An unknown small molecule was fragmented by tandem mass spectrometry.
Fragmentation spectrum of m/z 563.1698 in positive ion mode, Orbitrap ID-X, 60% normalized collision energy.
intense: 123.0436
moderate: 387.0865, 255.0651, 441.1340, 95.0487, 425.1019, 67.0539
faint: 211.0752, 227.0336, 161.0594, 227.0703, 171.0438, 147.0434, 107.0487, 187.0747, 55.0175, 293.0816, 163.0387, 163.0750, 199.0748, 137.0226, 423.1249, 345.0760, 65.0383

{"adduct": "[M+H]+", "precursor_ion": "C34H27O8+", "formula": "C34H26O8", "smiles": "CC1=CC2c3c(O)cc(-c4cc5ccc(O)cc5o4)cc3OC3(c4ccc(O)cc4O)Oc4cc(O)ccc4C(C1)C23", "name": "Albanol A"}
